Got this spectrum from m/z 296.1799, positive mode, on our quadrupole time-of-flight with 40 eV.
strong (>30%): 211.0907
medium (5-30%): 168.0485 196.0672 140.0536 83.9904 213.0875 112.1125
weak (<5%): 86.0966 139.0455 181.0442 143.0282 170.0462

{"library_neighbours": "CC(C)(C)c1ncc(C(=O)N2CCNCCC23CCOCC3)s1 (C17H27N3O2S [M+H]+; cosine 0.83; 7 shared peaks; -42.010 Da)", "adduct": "[M+H]+", "candidate_formulas": "C10H20F3N7 (-2.0 ppm), C15H25N3OS (+2.7 ppm), C13H30NO2PS (-2.9 ppm), C13H27FNO3P (+4.6 ppm); 15 CHNOPSFCl formulas within 10 ppm", "formula": "C15H25N3OS", "precursor_ion": "C15H26N3OS+", "rdbe": "5", "smiles": "s1c(C(=O)NCCN2CCCCC2)cnc1C(C)(C)C"}
